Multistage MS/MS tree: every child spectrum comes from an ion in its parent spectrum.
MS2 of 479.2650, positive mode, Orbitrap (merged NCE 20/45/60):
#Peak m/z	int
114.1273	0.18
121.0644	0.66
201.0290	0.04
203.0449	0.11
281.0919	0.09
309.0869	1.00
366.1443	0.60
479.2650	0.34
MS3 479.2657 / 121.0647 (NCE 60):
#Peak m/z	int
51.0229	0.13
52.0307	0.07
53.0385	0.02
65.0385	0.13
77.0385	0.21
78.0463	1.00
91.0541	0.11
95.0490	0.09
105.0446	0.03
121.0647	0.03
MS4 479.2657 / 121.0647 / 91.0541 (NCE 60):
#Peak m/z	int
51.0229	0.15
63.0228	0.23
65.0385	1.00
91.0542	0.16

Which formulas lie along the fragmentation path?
C27H35N4O4+, minus C19H26N4O3 gives C8H9O+, minus CH2O gives C7H7+
Q: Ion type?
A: [M+H]+
Q: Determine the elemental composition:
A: C27H34N4O4
Q: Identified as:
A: N-(3-(2-ethylpiperidin-1-yl)propyl)-3-(4-methoxybenzyl)-2,4-dioxo-1,2,3,4-tetrahydroquinazoline-7-carboxamide
Q: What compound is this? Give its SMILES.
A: CCC1CCCCN1CCCNC(=O)c1ccc2c(=O)n(Cc3ccc(OC)cc3)c(=O)[nH]c2c1
